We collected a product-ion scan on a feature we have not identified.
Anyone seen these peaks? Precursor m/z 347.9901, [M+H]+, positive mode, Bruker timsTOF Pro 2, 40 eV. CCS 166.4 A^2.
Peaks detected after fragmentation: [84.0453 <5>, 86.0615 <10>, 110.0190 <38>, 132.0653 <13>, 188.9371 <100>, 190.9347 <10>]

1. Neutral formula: C12H14BrNO4S
2. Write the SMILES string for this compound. CC(C(=O)N1CCOCC1C(=O)O)c1ccc(Br)s1
